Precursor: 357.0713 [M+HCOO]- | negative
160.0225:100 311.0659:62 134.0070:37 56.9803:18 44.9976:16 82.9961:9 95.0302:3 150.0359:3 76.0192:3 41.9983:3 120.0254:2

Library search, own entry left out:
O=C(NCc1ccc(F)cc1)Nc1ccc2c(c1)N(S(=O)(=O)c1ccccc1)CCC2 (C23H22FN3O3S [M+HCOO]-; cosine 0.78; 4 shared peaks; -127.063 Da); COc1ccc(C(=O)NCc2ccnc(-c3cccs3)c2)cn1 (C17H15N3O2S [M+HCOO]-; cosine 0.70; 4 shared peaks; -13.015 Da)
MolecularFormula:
C17H13FN2OS
Key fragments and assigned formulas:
311.0659 C17H12FN2OS-; 160.0225 C9H6NS-; 82.9961 C4H3S-
Proposed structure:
O=C(NCc1ccc(F)cc1)c1ccc(-c2ccsc2)nc1
Name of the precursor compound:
N-[(4-FLUOROPHENYL)METHYL]-6-(THIOPHEN-3-YL)PYRIDINE-3-CARBOXAMIDE
Which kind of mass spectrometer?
Orbitrap ID-X, MSn scans merged into one pseudo-MS2
Energy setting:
merged NCE 15/20/40/60
